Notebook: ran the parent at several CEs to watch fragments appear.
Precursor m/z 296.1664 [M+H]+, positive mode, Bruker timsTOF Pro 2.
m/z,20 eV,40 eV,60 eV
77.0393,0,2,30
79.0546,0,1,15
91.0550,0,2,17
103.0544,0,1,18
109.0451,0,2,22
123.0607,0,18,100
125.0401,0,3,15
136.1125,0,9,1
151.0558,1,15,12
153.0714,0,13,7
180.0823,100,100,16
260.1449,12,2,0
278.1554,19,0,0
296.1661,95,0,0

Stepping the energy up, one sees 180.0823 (C10H11FNO+) lose its lead to 123.0607 (C8H8F+).
fragments: 278.1554 C16H21FNO2+, 260.1449 C16H19FNO+, 180.0823 C10H11FNO+, 153.0714 C9H10FO+, 151.0558 C9H8FO+, 125.0401 C7H6FO+, 123.0607 C8H8F+, 109.0451 C7H6F+
formula: C16H22FNO3
smiles: OC(CN1CCOc2cccc(F)c2C1)C1(O)CCCC1
